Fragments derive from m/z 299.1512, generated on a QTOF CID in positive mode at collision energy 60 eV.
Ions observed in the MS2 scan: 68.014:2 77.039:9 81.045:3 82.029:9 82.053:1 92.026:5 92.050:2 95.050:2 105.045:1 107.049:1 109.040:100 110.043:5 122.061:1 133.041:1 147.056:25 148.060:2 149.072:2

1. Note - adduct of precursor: [M+H]+
2. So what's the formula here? C16H18N4O2
3. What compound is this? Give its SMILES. c1nn(C(C)C)c(C)c1-c1nc(-c2ccc(OC)cc2)no1
